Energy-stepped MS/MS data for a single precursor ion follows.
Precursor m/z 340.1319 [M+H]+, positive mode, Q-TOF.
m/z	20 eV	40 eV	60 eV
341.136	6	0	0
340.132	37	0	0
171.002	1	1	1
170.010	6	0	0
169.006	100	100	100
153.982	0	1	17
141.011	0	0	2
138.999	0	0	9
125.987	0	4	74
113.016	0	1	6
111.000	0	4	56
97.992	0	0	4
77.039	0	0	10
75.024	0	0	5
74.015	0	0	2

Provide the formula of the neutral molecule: C17H22ClNO4. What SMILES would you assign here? CCOC(=O)CC1CCN(C(=O)c2ccc(Cl)cc2OC)CC1.
